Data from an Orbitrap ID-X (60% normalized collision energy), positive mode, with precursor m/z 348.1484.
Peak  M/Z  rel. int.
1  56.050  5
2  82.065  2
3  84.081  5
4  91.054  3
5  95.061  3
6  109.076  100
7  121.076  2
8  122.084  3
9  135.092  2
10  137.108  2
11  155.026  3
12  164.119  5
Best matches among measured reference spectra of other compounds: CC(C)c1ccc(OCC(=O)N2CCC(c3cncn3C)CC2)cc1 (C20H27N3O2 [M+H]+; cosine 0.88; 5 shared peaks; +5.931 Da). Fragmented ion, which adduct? [M+H]+. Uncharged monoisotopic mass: 347.1401. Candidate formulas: C13H19F2N5O4 (+1.8 ppm), C14H15F2N9 (-2.1 ppm), C10H24Cl2FN7O (+2.3 ppm), C18H22ClN3O2 (+3.1 ppm); 31 CHNOPSFCl formulas within 5 ppm. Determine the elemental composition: C18H22ClN3O2. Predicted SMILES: CC(Oc1ccccc1Cl)C(=O)N1CCC(c2ccnn2C)CC1.
